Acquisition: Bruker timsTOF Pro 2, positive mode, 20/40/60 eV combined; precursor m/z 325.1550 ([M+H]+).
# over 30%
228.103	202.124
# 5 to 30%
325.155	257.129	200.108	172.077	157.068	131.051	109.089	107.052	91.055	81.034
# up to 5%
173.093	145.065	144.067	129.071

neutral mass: 324.1474
precursor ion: C19H21N2O3+
fragments: 257.129 C15H17N2O2+; 228.103 C14H14NO2+; 202.124 C13H16NO+; 200.108 C13H14NO+; 172.077 C11H10NO+; 131.051 C9H7O+; 109.089 C7H11N+; 81.034 C5H5O+
diagnostic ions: 91.055 = benzyl/tropylium
formula: C19H20N2O3
rdbe: 11
groups: urea; benzene ring; piperidine; furan
smiles: O=C(NCc1ccco1)N1CCCC2(C=Cc3ccccc3O2)C1
name: N-[(furan-2-yl)methyl]spiro[chromene-2,3'-piperidine]-1'-carboxamide
